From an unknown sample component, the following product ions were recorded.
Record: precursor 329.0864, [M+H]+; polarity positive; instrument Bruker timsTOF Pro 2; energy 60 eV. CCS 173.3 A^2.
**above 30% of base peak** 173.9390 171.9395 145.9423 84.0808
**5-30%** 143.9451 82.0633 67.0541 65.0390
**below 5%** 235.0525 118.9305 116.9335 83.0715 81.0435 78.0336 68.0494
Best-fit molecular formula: C14H21BrN2O2
Which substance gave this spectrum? 1-(4-bromo-1H-pyrrole-2-carbonyl)-4-(2-methylpropoxy)piperidine
Give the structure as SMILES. CC(C)COC1CCN(C(=O)c2cc(Br)c[nH]2)CC1
